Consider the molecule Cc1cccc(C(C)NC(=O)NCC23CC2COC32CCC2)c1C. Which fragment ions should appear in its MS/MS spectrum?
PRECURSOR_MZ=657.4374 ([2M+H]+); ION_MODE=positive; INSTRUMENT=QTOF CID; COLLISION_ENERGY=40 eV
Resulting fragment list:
strong (>30%): 329.2224 [C20H29N2O2+] 197.1292 [C10H17N2O2+] 136.1130 [C9H14N+] 133.1020 [C10H13+]
medium (5-30%): 311.2119 [C20H27N2O+] 179.1189 [C10H15N2O+] 154.1234 [C9H16NO+] 137.0975 [C9H13O+] 125.0972 [C8H13O+] 119.0864 [C9H11+]
weak (<5%): 299.2128 [C19H27N2O+] 193.1342 [C11H17N2O+] 167.1199 [C9H15N2O+] 124.1129 [C8H14N+] 107.0865 [C8H11+] 91.0550 [C7H7+]
Ion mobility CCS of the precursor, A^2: 265.7
